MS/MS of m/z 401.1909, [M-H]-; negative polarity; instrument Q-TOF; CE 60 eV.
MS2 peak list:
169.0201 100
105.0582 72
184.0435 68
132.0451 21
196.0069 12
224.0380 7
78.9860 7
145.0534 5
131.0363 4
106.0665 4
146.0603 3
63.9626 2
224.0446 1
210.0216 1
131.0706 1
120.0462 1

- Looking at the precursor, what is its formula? C22H29N2O3S-
- Give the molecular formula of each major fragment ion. 184.0435 C8H10NO2S-; 169.0201 C7H7NO2S-; 105.0582 C7H7N-
- What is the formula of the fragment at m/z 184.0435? C8H10NO2S-
- what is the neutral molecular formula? C22H30N2O3S
- Report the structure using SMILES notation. Cc1ccc(S(C)(=O)=O)cc1NC(=O)CN(C)Cc1ccc(C(C)(C)C)cc1
